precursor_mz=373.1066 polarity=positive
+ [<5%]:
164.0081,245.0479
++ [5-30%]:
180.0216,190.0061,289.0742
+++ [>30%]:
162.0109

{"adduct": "[M+H]+", "formula": "C18H17ClN4O3", "rdbe": "12", "groups": "amide; methoxy; benzene ring; pyridine; pyrrolidine; aryl chloride", "smiles": "COC1CC(c2nnc(C)o2)N(C(=O)c2ccc3ccc(Cl)cc3n2)C1", "instrument": "Bruker timsTOF Pro 2", "collision_energy": "40 eV", "ccs": "182.2"}
